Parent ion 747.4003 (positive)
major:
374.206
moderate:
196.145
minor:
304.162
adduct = [2M+H]+
neutral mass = 373.1977
formula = C18H26F3N3O2
precursor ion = C36H53F6N6O4+
fragments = 196.145 C10H18N3O+
smiles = CC(C)c1nc(C2CCN(C(=O)C3CCCCC3C(F)(F)F)CC2)no1
instrument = Bruker timsTOF Pro 2
collision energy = 40 eV
ccs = 279.8
